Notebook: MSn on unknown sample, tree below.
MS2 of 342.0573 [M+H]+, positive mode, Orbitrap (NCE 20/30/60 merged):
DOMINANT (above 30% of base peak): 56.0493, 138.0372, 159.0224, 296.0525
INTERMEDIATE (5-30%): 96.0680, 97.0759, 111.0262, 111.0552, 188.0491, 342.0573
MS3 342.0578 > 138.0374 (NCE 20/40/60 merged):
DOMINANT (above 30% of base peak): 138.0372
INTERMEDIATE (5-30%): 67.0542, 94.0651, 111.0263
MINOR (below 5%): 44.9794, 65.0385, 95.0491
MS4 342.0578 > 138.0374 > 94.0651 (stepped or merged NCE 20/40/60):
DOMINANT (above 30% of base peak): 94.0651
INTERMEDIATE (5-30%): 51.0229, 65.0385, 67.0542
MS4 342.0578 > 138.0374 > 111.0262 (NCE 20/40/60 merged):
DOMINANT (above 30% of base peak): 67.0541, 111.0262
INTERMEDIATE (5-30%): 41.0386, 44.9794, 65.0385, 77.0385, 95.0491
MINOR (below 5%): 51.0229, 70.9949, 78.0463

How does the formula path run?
C13H16N3O4S2+ -(C6H8N2O4S)-> C7H8NS+ -(CS)-> C6H8N+
C13H16N3O4S2+ -(C6H8N2O4S)-> C7H8NS+ -(CHN)-> C6H7S+
FORMULA: C13H15N3O4S2
SMILES: Cc1c(S(=O)(=O)N2CCc3sccc3C2C(=O)O)cnn1C
